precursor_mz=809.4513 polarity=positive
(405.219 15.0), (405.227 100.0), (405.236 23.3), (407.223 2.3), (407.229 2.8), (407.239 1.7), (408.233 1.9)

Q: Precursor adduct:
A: [2M+H]+
Q: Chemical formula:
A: C24H28N4O2
Q: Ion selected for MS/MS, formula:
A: C48H57N8O4+
Q: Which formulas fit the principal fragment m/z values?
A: 405.227 C24H29N4O2+
Q: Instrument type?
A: Bruker timsTOF Pro 2
Q: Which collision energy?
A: 20 eV
Q: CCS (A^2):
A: 285.5
